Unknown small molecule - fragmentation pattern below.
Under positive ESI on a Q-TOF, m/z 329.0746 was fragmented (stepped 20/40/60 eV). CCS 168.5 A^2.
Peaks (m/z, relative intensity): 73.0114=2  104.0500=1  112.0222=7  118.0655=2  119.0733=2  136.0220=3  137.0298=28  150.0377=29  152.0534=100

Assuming [M+H]+, what neutral mass results? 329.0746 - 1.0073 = 328.0673 Da.
Of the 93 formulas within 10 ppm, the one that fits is C12H16N4O3S2 (+2.9 ppm, RDBE 7).
Major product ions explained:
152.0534 C8H10NS+, loss of C4H7N3O3S
150.0377 C8H8NS+, loss of C4H9N3O3S
137.0298 C7H7NS+, loss of C5H10N3O3S
112.0222 C5H6NS+, loss of C7H11N3O3S
Fragment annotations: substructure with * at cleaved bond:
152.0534 *C(c1ncc(C)s1)C1CC1
150.0377 *C(c1ncc(C)s1)C1CC1
137.0298 *c1cnc(C(*)C2CC2)s1
112.0222 *C(*)c1ncc(C)s1
These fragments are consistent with 3-amino-N-[cyclopropyl(5-methyl-1,3-thiazol-2-yl)methyl]-5-methyl-1,2-oxazole-4-sulfonamide, C12H16N4O3S2 (Cc1cnc(C(NS(=O)(=O)c2c(N)noc2C)C2CC2)s1).
